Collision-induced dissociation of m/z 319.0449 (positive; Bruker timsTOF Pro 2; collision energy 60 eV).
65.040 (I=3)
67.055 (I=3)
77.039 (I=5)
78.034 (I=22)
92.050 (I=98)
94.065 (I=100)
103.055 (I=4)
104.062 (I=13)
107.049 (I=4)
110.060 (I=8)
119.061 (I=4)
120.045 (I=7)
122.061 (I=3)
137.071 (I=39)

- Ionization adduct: [M+H]+
- Neutral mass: 318.0368
- Which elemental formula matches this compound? C15H15BrN2O
- Note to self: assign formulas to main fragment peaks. 137.071 C7H9N2O+, 94.065 C6H8N+, 92.050 C6H6N+
- Degrees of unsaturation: 9
- Connectivity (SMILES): Cc1ccc(C(=O)NC(C)c2cccc(Br)c2)cn1
- Identify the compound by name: N-[1-(3-bromophenyl)ethyl]-6-methylpyridine-3-carboxamide
